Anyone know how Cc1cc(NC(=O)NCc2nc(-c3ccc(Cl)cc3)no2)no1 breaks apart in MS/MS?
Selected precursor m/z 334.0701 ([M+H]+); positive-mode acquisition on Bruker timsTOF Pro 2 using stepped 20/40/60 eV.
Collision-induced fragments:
BEGIN PEAKS
moz:125.035, h:100, assignment:C5H5N2O2+
moz:154.062, h:22, assignment:C6H8N3O2+
moz:153.022, h:19, assignment:C7H6ClN2+
moz:210.044, h:15, assignment:C9H9ClN3O+
moz:69.993, h:9
moz:99.055, h:7, assignment:C4H7N2O+
moz:111.000, h:4, assignment:C6H4Cl+
moz:83.024, h:4, assignment:C3H3N2O+
moz:69.045, h:2, assignment:C3H5N2+
END PEAKS
